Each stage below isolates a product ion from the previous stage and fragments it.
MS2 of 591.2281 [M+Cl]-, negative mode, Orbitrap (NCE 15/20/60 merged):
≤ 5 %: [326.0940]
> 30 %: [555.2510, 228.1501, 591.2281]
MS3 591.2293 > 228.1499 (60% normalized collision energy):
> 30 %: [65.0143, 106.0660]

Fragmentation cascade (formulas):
C31H33ClFN6O3- -(C17H15ClFN3O3)-> C14H18N3-
FORMULA	C31H33FN6O3
CLASS	Azoles / Pyrazoles
SMILES	Cc1ccc(-n2nc(C(C)(C)C)cc2NC(=O)NCc2cc(F)ccc2Oc2ccc3c(cnn3CCO)c2)cc1
NAME	Pexmetinib
